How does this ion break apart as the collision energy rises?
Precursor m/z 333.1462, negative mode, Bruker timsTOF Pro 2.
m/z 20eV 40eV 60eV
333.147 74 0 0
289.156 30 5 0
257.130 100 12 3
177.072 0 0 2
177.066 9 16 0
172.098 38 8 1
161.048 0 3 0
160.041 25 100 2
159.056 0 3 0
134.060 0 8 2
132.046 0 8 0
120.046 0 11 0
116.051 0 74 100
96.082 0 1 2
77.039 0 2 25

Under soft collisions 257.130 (C15H17N2O2-) leads; under hard collisions 116.051 (C8H6N-) leads.
Ionization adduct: [M-H]-
Which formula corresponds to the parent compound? C17H22N2O5
Identify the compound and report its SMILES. COCC1(C(=O)O)CCCN(C(=O)CNC(=O)c2ccccc2)C1
